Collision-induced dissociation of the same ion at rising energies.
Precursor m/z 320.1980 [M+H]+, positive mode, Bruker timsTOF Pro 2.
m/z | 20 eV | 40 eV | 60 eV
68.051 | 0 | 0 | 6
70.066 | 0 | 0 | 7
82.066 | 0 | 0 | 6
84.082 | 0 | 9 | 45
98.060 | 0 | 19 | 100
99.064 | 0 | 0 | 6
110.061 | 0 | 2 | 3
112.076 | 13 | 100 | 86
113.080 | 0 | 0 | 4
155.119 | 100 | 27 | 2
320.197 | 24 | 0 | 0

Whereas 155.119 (C8H15N2O+) is the most intense fragment under gentle conditions, 98.060 (C5H8NO+) prevails under harsh ones.
Which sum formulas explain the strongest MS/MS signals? 155.119 C8H15N2O+, 112.076 C6H10NO+, 98.060 C5H8NO+, 84.082 C5H10N+
Which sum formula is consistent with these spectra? C17H25N3O3
Translate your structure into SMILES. COc1cccc(NC(=O)CCN(C)C2CCC(=O)N(C)C2)c1
What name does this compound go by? N-(3-methoxyphenyl)-3-[methyl(1-methyl-6-oxopiperidin-3-yl)amino]propanamide
